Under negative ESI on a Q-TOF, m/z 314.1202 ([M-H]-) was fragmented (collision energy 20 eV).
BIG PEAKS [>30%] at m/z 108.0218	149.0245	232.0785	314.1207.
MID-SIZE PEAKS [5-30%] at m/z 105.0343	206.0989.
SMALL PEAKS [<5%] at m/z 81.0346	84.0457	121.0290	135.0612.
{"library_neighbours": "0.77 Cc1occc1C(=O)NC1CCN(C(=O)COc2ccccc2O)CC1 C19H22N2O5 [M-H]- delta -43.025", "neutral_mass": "315.1271", "formula": "C18H18FNO3", "fragments": "206.0989 C12H13FNO-; 149.0245 C8H5O3-; 108.0218 C6H4O2-", "rdbe": "10", "name": "1-[3-(4-fluorophenyl)pyrrolidin-1-yl]-2-(2-hydroxyphenoxy)ethan-1-one", "smiles": "O=C(COc1ccccc1O)N1CCC(c2ccc(F)cc2)C1"}
